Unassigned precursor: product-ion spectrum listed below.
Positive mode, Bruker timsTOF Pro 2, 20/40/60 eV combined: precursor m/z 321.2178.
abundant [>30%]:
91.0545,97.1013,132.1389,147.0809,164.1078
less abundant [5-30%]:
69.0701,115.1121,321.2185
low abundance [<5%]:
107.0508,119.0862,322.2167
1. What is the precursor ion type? [M+H]+
2. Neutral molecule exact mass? 320.2100
3. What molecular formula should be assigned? C18H28N2O3
4. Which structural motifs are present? alcohol; urea; benzene ring
5. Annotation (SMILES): CC(NC(=O)NC(CCO)C(C)(C)C)C1COc2ccccc21
